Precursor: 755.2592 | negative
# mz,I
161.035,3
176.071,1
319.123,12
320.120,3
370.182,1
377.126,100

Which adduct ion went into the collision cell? [2M-H]-. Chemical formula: C20H18N4O4. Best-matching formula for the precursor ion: C40H35N8O8-. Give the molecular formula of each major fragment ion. 161.035 C8H5N2O2-. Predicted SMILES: c1nnc(-c2cccc(NC(=O)COc3ccc(N4CCCC4=O)cc3)c2)o1. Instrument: Bruker timsTOF Pro 2. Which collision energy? 40 eV. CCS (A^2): 263.9.
